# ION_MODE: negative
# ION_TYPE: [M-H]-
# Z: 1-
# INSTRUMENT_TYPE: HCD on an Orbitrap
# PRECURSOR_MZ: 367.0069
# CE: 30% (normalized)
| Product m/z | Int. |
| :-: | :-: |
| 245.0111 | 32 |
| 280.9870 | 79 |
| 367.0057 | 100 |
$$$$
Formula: C16H14Cl2N2O2S
MS2 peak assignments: 280.9870 C12H7Cl2N2O2-; 245.0111 C12H6ClN2O2-
What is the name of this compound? N-(2,3-dichlorophenyl)-6-(thiolan-3-yloxy)pyridine-3-carboxamide
What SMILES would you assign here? O=C(Nc1cccc(Cl)c1Cl)c1ccc(OC2CCSC2)nc1
